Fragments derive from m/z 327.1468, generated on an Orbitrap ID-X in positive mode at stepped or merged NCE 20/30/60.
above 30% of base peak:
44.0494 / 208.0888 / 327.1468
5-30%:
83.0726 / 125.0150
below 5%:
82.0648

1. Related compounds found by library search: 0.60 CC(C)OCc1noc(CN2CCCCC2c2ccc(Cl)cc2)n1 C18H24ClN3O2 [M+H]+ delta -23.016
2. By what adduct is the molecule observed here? [M+H]+
3. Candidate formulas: C15H23N2O4P (-0.1 ppm), C16H23ClN2O3 (-0.6 ppm), C11H20F2N4O5 (-2.0 ppm), C11H24Cl2N6O (+2.0 ppm), C13H24ClFN2O4 (-4.1 ppm); 19 CHNOPSFCl formulas within 5 ppm
4. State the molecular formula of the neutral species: C16H23ClN2O3
5. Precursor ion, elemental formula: C16H24ClN2O3+
6. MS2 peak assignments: 208.0888 C12H15ClN+, 125.0150 C7H6Cl+, 83.0726 C5H9N+, 82.0648 C5H8N+, 44.0494 C2H6N+
7. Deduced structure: COC(=O)NCCOC(c1cccc(Cl)c1)C1CCCNC1
